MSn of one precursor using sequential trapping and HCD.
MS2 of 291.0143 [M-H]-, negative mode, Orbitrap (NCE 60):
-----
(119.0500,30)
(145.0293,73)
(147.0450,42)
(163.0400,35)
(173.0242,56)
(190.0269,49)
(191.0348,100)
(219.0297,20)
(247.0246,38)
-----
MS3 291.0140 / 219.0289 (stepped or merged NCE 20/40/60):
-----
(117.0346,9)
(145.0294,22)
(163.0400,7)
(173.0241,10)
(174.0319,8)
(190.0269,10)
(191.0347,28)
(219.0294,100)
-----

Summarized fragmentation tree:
C13H7O8-, minus C2O3 gives C11H7O5-
{"formula": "C13H8O8", "class": "Phenylpropanoids and polyketides / Isocoumarins and derivatives", "smiles": "O=C1CC(C(=O)O)c2c1oc(=O)c1cc(O)c(O)c(O)c21", "name": "(1S)-7,8,9-trihydroxy-3,5-dioxo-1,2-dihydrocyclopenta[c]isochromene-1-carboxylic acid"}
